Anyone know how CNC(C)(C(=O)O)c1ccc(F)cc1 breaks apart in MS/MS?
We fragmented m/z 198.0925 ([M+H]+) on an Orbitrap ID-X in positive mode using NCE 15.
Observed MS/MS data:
[
116.0051 | 23 <C8HF+>
121.0446 | 223 <C8H6F+>
139.0553 | 44 <C8H8FO+>
149.0397 | 68 <C9H6FO+>
167.0503 | 999 <C9H8FO2+>
198.0928 | 112 <C10H13FNO2+>
]
